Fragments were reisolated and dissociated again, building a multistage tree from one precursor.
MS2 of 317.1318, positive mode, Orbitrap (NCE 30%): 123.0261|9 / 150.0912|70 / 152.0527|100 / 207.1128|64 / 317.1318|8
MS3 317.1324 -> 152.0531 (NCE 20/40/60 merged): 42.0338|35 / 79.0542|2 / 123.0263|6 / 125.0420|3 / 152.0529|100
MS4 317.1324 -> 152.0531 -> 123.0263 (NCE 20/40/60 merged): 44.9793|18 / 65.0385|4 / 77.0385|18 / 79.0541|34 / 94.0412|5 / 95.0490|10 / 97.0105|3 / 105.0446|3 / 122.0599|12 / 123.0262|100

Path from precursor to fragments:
C17H21N2O2S+ -(C9H11NO2)-> C8H10NS+ -(CH3N)-> C7H7S+
1. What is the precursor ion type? [M+H]+
2. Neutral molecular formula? C17H20N2O2S
3. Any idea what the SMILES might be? CCOc1ccc(NC(=O)CN2CCc3sccc3C2)cc1
